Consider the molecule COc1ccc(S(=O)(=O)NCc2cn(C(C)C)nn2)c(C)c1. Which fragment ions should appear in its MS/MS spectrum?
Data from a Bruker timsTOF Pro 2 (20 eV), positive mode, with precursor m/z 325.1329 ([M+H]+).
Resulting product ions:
<96.0811, 1.00>
<325.1334, 0.71>
<114.0917, 0.43>
<185.0272, 0.40>
<202.0540, 0.22>
<169.0321, 0.17>
<184.0432, 0.16>
<81.0579, 0.15>
<121.0650, 0.10>
<94.0657, 0.08>
<79.0550, 0.08>
<136.0761, 0.06>
<137.0604, 0.05>
<80.0503, 0.04>
<124.0875, 0.04>
<77.0393, 0.02>
<283.0864, 0.02>
<68.0504, 0.02>
<69.0705, 0.02>
CCS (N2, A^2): 177.6
